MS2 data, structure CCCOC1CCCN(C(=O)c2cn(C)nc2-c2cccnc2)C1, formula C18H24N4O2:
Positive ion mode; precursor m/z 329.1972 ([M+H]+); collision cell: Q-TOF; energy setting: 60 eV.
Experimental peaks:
77.039:11 78.034:7[C5H4N+] 90.034:3[C6H4N+] 103.029:5 103.054:13 104.050:9[C7H6N+] 105.045:7 117.045:8 117.057:5[C8H7N+] 130.065:19 131.062:16 141.045:5[C9H5N2+] 143.050:7 145.040:11[C8H5N2O+] 157.064:3 158.072:8[C9H8N3+] 159.056:11[C9H7N2O+] 171.043:5 186.067:100[C10H8N3O+] 188.081:7[C10H10N3O+]
